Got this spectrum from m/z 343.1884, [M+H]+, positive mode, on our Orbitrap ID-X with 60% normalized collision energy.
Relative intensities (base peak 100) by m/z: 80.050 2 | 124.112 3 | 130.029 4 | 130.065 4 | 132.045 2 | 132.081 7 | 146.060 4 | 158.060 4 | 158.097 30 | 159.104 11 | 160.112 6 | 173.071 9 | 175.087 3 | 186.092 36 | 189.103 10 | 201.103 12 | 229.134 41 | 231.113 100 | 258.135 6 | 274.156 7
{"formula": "C17H22N6O2", "smiles": "NC(=O)C1CCCN(c2ccc(C(=O)NCCn3cncn3)cc2)C1"}
